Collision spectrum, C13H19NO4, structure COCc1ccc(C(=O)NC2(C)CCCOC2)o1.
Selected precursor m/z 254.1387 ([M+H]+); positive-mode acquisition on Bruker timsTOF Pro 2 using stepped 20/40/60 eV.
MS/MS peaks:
High, over 30% | 254.139 [C13H20NO4+],156.066 [C7H10NO3+],124.040 [C6H6NO2+],99.081 [C6H11O+]
Mid, 5 to 30% | 139.040 [C7H7O3+],111.045 [C6H7O2+],96.045 [C5H6NO+],79.019 [C5H3O+]
Low, up to 5% | 222.113 [C12H16NO3+],81.071 [C6H9+],81.034 [C5H5O+]
CCS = 157.6
